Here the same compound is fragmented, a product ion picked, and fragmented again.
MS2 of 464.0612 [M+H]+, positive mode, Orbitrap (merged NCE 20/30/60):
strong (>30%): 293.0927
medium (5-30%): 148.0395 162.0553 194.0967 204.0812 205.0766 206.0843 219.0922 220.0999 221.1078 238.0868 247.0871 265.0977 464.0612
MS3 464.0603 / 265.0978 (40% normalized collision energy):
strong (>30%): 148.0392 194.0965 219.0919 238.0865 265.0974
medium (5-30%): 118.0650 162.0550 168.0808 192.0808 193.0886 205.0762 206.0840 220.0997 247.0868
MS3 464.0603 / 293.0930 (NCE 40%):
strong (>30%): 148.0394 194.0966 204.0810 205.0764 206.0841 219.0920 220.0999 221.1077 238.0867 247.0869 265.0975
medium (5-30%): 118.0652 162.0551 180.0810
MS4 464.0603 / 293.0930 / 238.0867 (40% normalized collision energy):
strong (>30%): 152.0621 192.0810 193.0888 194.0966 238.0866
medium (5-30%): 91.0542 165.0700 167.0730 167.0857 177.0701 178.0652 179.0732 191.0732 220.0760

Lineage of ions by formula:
C23H19BrN3O3+, minus C7H6BrNO gives C16H13N2O2+
C23H19BrN3O3+, minus C6H6BrN gives C17H13N2O3+, minus C2HNO gives C15H12NO2+
What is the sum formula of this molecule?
C23H18BrN3O3
Structure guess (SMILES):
Cc1cc(C=C(C#N)C(=O)Nc2cccc(Br)c2)c(C)n1-c1ccc(C(=O)O)cc1
